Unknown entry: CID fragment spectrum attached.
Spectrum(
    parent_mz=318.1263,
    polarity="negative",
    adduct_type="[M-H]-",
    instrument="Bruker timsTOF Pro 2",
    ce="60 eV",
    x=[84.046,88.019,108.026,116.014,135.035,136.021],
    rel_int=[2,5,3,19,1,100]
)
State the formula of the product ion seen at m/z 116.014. C7H2NO-. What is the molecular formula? C16H18FN3O3. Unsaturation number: 9. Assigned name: 2-(4-cyano-3-fluorophenoxy)-N-[3-(2-oxopyrrolidin-1-yl)propyl]acetamide. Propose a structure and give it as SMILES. N#Cc1ccc(OCC(=O)NCCCN2CCCC2=O)cc1F.
